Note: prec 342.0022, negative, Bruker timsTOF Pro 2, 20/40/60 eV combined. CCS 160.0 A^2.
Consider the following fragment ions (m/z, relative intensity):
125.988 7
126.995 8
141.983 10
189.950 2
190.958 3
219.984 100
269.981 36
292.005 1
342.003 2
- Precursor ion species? [M-H]-
- Proposed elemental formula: C11H12ClF2NO5S
- Structure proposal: C(CN(C)S(=O)(=O)c1cc(Cl)ccc1OC(F)F)C(=O)O
